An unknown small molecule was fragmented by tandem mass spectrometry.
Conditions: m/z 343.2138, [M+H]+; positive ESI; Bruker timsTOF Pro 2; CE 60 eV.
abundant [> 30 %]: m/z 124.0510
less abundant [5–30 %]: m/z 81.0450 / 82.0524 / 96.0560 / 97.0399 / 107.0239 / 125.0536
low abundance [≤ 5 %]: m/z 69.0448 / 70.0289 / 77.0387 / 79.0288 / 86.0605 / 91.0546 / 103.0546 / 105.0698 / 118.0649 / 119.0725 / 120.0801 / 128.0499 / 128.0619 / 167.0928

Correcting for [M+H]+, the parent compound comes out at 343.2138 - 1.0073 = 342.2065 Da.
Formula: C19H26N4O2, +2.8 ppm, RDBE 9 (one of 33 candidates at 10 ppm).
Observed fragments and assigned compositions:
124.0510 C5H6N3O+, loss of C14H21NO
107.0239 C5H3N2O+, loss of C14H24N2O
97.0399 C4H5N2O+, loss of C15H22N2O
96.0560 C4H6N3+, loss of C15H21NO2
82.0524 C4H6N2+, loss of C15H21N2O2
81.0450 C4H5N2+, loss of C15H22N2O2
69.0448 C3H5N2+, loss of C16H22N2O2
Bond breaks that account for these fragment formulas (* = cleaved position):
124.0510 *C(=O)Nc1cnn(*)c1C
96.0560 *Nc1cnn(*)c1C
82.0524 *c1cnn(*)c1C
81.0450 *c1cnn(*)c1C
Best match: N1(C(=O)Nc2cnn(C(C)CC)c2C)CCOCC1c1ccccc1 [C19H26N4O2]
